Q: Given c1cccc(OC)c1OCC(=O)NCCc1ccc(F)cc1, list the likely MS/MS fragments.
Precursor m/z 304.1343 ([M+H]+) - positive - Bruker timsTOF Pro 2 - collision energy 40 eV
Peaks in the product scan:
strong (>30%): 103.0546 [C8H7+] 122.0368 [C7H6O2+] 123.0608 [C8H8F+]
medium (5-30%): 72.0445 [C3H6NO+] 77.0388 [C6H5+] 107.0497 [C7H7O+] 109.0288 [C6H5O2+] 109.0448 [C7H6F+] 109.0651 [C7H9O+] 121.0289 [C7H5O2+] 122.0524 [C8H7F+] 124.0523 [C7H8O2+] 135.0609 137.0606
weak (<5%): 79.0544 [C6H7+] 81.0334 [C5H5O+] 81.0696 [C6H9+] 115.0543
